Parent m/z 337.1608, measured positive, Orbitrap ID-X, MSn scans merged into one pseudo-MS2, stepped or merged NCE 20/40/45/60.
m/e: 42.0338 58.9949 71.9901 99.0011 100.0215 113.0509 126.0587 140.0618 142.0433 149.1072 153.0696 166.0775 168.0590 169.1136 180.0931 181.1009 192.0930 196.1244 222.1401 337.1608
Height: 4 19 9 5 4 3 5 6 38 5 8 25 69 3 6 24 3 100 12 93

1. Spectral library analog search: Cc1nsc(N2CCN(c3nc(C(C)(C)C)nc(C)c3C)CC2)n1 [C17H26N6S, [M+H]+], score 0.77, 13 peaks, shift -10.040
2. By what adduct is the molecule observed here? [M+H]+
3. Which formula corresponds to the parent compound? C15H21FN6S
4. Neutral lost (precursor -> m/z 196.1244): C5H7N3S
5. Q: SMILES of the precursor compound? Cc1nnc(N2CCN(c3ncnc(C(C)(C)C)c3F)CC2)s1
